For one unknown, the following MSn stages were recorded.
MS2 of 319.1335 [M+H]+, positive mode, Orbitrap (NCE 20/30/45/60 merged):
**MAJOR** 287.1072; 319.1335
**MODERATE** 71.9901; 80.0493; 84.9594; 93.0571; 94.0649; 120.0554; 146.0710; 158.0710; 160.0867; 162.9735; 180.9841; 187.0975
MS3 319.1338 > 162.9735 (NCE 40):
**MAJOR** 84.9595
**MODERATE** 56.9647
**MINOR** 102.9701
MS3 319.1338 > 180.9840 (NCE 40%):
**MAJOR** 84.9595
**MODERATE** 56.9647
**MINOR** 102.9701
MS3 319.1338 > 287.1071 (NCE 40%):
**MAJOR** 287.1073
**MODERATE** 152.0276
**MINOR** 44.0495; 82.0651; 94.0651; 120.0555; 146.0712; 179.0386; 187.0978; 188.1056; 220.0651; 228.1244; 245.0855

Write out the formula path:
C14H19N6OS+ -(CH4O)-> C13H15N6S+
Anyone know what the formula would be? C14H18N6OS
Can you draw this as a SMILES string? c1nccnc1N1CC2CN(c3nc(COC)ns3)CC2C1
